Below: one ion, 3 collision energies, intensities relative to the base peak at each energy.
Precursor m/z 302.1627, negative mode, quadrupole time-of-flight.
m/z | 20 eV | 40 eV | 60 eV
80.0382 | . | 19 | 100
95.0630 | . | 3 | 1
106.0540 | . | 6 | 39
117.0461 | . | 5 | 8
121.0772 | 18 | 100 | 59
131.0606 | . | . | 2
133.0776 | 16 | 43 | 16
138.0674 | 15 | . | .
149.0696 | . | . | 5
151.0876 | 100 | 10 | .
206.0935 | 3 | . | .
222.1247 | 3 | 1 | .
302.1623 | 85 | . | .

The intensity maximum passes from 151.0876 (C8H11N2O-) at low energy to 80.0382 (C4H4N2-) at high energy.
How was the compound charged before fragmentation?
[M-H]-
Assigned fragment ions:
151.0876 C8H11N2O-; 138.0674 C6H8N3O-; 133.0776 C8H9N2-; 121.0772 C7H9N2-; 106.0540 C6H6N2-; 80.0382 C4H4N2-
Chemical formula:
C15H21N5O2
What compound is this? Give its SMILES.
Cc1cc(C(=O)NCC2CCCOC2c2ccn[nH]2)n(C)n1
Proper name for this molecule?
1,3-dimethyl-N-{[(2R,3S)-2-(1H-pyrazol-5-yl)oxan-3-yl]methyl}-1H-pyrazole-5-carboxamide
